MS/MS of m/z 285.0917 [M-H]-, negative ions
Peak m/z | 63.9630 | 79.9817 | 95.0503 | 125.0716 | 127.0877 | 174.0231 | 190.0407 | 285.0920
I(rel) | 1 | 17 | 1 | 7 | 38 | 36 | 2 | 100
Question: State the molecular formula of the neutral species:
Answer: C12H18N2O4S
Question: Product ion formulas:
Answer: 174.0231 C6H8NO3S-, 127.0877 C6H11N2O-, 125.0716 C6H9N2O-, 79.9817 H2NO2S-
Question: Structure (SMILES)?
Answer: Cc1cc(S(=O)(=O)NCC2(C)CCC(=O)N2)c(C)o1
Question: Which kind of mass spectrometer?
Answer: Bruker timsTOF Pro 2
Question: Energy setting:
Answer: stepped 20/40/60 eV
Question: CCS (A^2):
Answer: 168.0
